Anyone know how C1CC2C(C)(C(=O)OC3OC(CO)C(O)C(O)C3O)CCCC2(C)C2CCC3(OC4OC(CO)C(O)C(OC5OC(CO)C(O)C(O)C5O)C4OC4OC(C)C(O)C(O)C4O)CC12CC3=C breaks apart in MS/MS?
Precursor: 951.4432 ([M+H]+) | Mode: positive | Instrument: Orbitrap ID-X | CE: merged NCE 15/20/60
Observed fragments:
ABUNDANT (> 30 %)	85.0283 [C4H5O2+] 129.0543 [C6H9O3+] 147.0649 [C6H11O4+] 273.0971 [C12H17O7+] 309.1183
LESS ABUNDANT (5–30 %)	71.0491 [C4H7O+] 83.0492 [C5H7O+] 319.2268
